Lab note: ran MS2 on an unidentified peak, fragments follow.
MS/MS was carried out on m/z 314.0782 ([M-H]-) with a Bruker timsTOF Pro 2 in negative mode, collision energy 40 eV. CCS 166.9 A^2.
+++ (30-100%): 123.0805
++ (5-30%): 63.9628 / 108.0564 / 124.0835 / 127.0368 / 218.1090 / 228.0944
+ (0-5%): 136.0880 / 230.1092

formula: C13H15F2N3O2S
smiles: O=S(=O)(Cc1ccc(F)cc1F)Nc1cc(C(C)C)n[nH]1
